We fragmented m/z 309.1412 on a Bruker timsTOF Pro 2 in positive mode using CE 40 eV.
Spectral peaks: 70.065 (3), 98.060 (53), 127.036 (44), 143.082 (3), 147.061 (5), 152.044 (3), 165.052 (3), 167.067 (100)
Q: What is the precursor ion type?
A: [M+H]+
Q: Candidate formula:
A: C16H18F2N2O2
Q: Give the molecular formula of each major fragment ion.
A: 167.067 C10H9F2+, 147.061 C10H8F+, 143.082 C6H11N2O2+, 127.036 C7H5F2+, 98.060 C5H8NO+, 70.065 C4H8N+
Q: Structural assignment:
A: C1Cc2c(F)cc(F)cc2C(NC(=O)C2CCCC(=O)N2)C1
